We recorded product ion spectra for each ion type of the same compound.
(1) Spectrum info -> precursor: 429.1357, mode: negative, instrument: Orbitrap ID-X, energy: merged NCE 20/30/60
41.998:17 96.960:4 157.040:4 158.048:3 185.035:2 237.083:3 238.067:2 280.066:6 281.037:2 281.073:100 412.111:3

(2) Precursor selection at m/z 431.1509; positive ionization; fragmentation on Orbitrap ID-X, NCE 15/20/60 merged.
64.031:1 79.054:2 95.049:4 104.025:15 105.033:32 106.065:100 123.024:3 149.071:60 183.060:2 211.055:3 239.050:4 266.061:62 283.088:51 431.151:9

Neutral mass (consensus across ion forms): 430.1430 from 429.1357 as [M-H]-; 430.1436 from 431.1509 as [M+H]+
What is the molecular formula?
C24H19FN4O3
Q: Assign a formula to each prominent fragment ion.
from the [M-H]- precursor, 281.073 C16H10FN2O2-, 280.066 C16H9FN2O2-, 157.040 C9H5N2O-, 41.998 CNO-
Structure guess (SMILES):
NC(=O)Nc1ccc(CNC(=O)c2ccccc2-c2ncc(-c3ccc(F)cc3)o2)cc1
